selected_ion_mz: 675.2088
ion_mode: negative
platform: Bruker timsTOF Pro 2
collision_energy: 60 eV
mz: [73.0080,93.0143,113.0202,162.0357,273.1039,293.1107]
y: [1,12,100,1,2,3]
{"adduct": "[2M-H]-", "neutral_mass": "338.1078", "formula": "C16H16F2N2O4", "smiles": "c1(F)cccc(F)c1C(=O)N1CCN(C(=O)C2(C(=O)O)CC2)CC1"}
